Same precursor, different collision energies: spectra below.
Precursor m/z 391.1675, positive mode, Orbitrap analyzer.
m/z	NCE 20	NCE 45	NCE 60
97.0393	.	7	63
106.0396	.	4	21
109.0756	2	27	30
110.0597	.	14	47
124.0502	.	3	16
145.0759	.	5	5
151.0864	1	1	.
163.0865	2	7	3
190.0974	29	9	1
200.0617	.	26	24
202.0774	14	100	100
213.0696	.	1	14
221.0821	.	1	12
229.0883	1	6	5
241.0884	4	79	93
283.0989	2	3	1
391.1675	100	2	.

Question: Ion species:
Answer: [M+H]+
Question: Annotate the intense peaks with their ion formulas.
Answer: 241.0884 C13H10FN4+; 221.0821 C13H9N4+; 109.0756 C6H9N2+; 97.0393 C4H5N2O+
Question: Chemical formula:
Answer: C21H19FN6O
Question: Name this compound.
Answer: 3-{[2-(4-FLUOROPHENYL)IMIDAZO[1,2-A]PYRAZIN-3-YL]AMINO}-N-[(PYRIDIN-2-YL)METHYL]PROPANAMIDE
Question: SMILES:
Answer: O=C(CCNc1c(-c2ccc(F)cc2)nc2cnccn12)NCc1ccccn1
